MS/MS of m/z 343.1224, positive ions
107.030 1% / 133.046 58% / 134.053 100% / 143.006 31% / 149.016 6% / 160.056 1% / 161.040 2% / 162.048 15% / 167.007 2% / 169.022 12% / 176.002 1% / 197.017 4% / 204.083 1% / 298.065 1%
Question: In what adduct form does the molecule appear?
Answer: [M+H]+
Question: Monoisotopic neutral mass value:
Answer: 342.1146
Question: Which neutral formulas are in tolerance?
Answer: C9H19F5N4O2S (+0.7 ppm), C16H20ClFN2O3 (+1.4 ppm), C14H17ClF2N6 (-5.9 ppm), C13H24ClFN2O3S (-8.5 ppm), C12H16ClFN8O (+9.2 ppm); 75 CHNOPSFCl formulas within 10 ppm
Question: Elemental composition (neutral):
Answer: C16H20ClFN2O3
Question: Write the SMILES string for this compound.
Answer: CN(C)CCN(CC(=O)O)C(=O)C1CC1c1c(F)cccc1Cl
Question: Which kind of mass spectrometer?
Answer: Bruker timsTOF Pro 2
Question: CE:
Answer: 60 eV
Question: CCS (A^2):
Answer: 176.6
